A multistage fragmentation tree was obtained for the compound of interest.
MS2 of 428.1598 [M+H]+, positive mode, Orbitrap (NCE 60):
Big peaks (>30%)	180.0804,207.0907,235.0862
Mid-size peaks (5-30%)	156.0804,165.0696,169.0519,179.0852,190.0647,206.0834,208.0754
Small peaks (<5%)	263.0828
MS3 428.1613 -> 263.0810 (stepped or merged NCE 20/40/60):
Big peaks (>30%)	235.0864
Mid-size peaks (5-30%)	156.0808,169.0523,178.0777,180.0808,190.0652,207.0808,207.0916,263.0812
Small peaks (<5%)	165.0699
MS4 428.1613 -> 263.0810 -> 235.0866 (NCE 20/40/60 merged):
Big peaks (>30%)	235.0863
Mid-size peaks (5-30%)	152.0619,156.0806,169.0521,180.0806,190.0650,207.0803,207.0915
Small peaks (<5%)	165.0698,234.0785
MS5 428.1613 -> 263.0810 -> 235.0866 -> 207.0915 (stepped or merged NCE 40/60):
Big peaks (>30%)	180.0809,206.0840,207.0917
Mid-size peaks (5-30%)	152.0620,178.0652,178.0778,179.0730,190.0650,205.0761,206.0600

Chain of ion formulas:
C25H22N3O4+ -(C9H11NO2)-> C16H11N2O2+ -(CO)-> C15H11N2O+ -(CO)-> C14H11N2+
Q: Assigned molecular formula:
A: C25H21N3O4
Q: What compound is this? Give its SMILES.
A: c1(-c2ccc(=O)n(CC(=O)NC(Cc3ccccc3)C(=O)O)n2)ccc2ccccc2c1
